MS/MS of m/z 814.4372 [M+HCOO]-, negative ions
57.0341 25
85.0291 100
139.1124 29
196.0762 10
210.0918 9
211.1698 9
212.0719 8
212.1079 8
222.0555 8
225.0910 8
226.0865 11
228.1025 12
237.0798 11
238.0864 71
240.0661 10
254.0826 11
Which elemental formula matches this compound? C43H63NO11. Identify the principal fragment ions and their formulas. 211.1698 C13H23O2-; 139.1124 C9H15O-; 85.0291 C4H5O2-; 57.0341 C3H5O-. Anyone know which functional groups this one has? lactone; alcohol; methoxy. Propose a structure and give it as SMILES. C1C=C(C)C(OC2CC(OC)C(O)C(C)O2)C(C)C=CC=C2COC3C(=NO)C(C)=CC(C(=O)OC4CC1OC1(CCC(C)C(C5CCCCC5)O1)C4)C23O. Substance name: selamectin. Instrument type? Orbitrap ID-X. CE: NCE 60%.
